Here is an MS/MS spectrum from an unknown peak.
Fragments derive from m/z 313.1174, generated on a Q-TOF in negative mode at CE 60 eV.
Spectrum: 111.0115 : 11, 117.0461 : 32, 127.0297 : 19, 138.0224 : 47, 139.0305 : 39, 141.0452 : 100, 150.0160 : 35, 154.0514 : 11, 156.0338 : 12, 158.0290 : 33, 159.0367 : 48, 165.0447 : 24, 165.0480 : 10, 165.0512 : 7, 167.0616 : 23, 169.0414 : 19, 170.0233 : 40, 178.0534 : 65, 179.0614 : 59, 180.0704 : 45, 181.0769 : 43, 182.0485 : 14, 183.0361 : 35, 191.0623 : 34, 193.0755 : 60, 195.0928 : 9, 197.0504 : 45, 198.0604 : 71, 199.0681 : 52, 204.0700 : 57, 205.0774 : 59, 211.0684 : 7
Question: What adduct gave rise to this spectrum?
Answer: [M-H]-
Question: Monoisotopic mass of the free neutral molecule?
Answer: 314.1242
Question: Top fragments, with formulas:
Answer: 193.0755 C13H9N2-, 179.0614 C12H7N2-, 178.0534 C12H6N2-
Question: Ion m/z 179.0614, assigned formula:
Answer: C12H7N2-
Question: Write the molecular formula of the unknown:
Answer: C15H17F3N2O2
Question: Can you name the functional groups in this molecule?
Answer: alcohol, aniline nitrogen, nitrile, benzene ring, trifluoromethyl
Question: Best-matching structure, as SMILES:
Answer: N#Cc1ccc(C(F)(F)F)c(NCC2(CCO)CCOC2)c1
